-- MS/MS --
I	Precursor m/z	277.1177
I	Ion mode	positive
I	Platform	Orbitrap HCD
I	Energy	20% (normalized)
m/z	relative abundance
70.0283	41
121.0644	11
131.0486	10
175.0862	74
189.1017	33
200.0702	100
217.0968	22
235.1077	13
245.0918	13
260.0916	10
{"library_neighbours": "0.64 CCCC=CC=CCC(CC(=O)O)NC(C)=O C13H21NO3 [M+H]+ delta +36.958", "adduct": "[M+H-H2O]+", "candidate_formulas": "C17H23ClS (+0.3 ppm), C14H18N2O5 (-2.0 ppm), C13H24FO2PS (-3.0 ppm), C14H24ClFOS (-3.6 ppm); 14 CHNOPSFCl formulas within 5 ppm", "formula": "C14H18N2O5", "precursor_ion": "C14H17N2O4+", "class": "Organic acids and derivatives > Carboxylic acids and derivatives > Amino acids, peptides, and analogues", "groups": "carboxylic acid; ester; amide; methoxy; primary amine; benzene ring", "smiles": "COC(=O)C(Cc1ccccc1)NC(=O)C(N)CC(=O)O", "name": "aspartame"}
